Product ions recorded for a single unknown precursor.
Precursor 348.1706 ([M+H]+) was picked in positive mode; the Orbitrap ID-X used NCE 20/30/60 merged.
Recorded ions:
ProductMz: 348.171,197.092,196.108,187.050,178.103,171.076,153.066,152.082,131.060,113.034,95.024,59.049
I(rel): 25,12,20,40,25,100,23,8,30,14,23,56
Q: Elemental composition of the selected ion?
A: C18H23FN3O3+
Q: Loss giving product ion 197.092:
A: C9H10FN
Q: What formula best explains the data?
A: C18H22FN3O3
Q: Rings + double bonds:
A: 9
Q: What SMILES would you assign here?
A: COCCn1ccc(C(=O)N2CCOC(c3cccc(F)c3)C2C)n1
